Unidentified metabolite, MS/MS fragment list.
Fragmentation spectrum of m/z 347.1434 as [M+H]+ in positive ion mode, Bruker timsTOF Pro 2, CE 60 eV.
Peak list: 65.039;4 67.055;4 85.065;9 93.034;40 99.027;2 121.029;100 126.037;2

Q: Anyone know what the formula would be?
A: C18H22N2O3S
Q: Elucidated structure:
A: c1(OCC2CCCO2)ccc(C(=O)NCc2ncc(CC)s2)cc1
Q: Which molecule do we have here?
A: N-[(5-ethyl-1,3-thiazol-2-yl)methyl]-4-[(oxolan-2-yl)methoxy]benzamide
